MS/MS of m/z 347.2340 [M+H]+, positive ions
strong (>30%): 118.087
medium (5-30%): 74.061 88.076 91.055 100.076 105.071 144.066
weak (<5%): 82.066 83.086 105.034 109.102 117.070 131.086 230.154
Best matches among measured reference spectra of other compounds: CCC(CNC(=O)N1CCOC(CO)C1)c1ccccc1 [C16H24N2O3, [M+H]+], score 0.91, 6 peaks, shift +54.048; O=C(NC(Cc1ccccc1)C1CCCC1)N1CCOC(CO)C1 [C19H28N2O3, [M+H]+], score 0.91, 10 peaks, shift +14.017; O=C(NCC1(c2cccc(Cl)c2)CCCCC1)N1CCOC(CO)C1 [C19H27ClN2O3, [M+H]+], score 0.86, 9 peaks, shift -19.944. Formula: C20H30N2O3. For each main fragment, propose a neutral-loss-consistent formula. 144.066 C6H10NO3+, 118.087 C5H12NO2+, 105.071 C8H9+, 100.076 C5H10NO+, 91.055 C7H7+. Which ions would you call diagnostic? 100.076 = methylene-morpholinium. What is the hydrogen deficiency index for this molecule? 7. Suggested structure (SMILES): O=C(NCC1(c2ccccc2)CCCCCC1)N1CCOC(CO)C1. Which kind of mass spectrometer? Bruker timsTOF Pro 2. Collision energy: 40 eV.
